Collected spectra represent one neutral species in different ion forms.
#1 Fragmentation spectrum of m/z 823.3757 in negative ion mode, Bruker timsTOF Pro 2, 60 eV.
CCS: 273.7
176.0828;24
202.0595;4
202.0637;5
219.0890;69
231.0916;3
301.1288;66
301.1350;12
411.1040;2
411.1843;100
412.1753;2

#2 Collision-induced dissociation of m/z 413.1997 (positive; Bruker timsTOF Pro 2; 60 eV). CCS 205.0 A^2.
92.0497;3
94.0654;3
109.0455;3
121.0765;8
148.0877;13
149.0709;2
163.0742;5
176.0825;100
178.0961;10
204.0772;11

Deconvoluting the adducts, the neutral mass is 412.1915 from 823.3757 as [2M-H]-; 412.1924 from 413.1997 as [M+H]+.
1. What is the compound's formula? C22H25FN4O3
2. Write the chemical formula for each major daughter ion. from the [2M-H]- precursor, 411.1843 C22H24FN4O3-, 219.0890 C10H11N4O2-, 176.0828 C9H10N3O-
3. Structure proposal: Cc1nc2cc(=O)[nH]n2c(C)c1CC(=O)N1CCC(O)(Cc2ccc(F)cc2)CC1
